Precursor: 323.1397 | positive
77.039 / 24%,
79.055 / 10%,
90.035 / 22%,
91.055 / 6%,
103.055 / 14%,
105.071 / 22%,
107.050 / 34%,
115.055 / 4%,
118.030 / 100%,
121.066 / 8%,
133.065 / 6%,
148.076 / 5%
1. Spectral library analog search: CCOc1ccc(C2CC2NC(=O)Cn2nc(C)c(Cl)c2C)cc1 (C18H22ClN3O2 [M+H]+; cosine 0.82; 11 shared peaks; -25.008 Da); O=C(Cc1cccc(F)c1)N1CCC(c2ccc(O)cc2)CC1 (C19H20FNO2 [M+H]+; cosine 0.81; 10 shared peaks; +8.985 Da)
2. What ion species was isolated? [M+H]+
3. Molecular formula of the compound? C19H18N2O3
4. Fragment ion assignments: 118.030 C7H4NO+, 107.050 C7H7O+, 77.039 C6H5+
5. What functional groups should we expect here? amide; benzene ring; pyridine; furan
6. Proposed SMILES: c12ccnc(C(=O)NC3CC3c3ccc(OCC)cc3)c1cco2
7. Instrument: Bruker timsTOF Pro 2
8. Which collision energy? 60 eV
9. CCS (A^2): 185.1
